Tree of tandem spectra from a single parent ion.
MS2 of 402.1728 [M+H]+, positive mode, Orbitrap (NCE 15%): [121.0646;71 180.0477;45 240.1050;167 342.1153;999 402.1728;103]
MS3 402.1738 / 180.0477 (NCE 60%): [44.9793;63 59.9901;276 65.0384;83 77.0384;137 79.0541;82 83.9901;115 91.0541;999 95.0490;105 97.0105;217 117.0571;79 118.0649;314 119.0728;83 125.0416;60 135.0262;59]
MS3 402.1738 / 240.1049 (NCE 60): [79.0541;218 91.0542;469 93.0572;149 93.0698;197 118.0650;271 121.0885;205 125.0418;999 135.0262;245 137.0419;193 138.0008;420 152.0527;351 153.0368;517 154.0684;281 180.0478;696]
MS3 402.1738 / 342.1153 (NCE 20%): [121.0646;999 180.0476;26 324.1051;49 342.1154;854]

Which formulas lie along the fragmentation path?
C22H28NO4S+, minus C13H18O3 gives C9H10NOS+
C22H28NO4S+, minus C10H10O2 gives C12H18NO2S+
C22H28NO4S+, minus C3H8O gives C19H20NO3S+
Q: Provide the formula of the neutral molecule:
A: C22H27NO4S
Q: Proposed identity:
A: propyl 2-{[3-(4-methoxyphenyl)propanoyl]amino}-4,5,6,7-tetrahydro-1-benzothiophene-3-carboxylate
Q: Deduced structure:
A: CCCOC(=O)c1c(NC(=O)CCc2ccc(OC)cc2)sc2c1CCCC2
